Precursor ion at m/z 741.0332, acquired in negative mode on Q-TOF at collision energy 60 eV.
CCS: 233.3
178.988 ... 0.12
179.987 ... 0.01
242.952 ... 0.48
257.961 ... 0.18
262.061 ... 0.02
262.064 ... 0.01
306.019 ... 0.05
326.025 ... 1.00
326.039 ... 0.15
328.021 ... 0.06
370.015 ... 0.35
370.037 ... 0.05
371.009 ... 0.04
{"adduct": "[2M-H]-", "formula": "C13H13ClF3NO4S", "fragments": "178.988 C7H3ClF3-", "smiles": "O=C(O)C1CCN(S(=O)(=O)c2ccc(Cl)c(C(F)(F)F)c2)CC1"}
